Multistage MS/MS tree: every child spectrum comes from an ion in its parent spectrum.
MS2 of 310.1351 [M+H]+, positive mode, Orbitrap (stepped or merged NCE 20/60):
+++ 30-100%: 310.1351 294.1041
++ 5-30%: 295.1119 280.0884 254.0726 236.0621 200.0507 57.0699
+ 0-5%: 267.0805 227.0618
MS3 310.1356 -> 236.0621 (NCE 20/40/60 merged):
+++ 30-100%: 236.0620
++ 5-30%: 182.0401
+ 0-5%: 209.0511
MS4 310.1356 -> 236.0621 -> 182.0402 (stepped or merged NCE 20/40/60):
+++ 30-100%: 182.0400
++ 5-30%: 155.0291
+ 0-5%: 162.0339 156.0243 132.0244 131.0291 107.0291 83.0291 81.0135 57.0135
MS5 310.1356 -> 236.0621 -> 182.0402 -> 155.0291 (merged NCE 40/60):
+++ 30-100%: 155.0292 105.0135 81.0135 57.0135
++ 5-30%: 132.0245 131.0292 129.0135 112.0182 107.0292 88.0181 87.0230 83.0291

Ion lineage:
C18H17FN3O+ -(C4H10O)-> C14H7FN3+ -(C2H2N2)-> C12H5FN+ -(CHN)-> C11H4F+
Give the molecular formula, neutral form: C18H16FN3O
Canonical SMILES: CC(C)(C)c1nc2c3cc[nH]c(=O)c3c3cc(F)ccc3c2[nH]1
Molecule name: Pyridone 6
